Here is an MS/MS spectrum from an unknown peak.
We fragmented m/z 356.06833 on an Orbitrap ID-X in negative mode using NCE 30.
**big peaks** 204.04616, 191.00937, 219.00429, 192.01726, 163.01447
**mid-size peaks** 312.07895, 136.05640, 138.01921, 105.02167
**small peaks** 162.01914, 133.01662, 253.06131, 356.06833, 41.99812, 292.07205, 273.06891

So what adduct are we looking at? [M-H]-. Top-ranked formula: C17H12FN3O5. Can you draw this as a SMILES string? O=C(Cn1c(=O)oc2cc([N+](=O)[O-])ccc21)N1CCc2ccc(F)cc21.
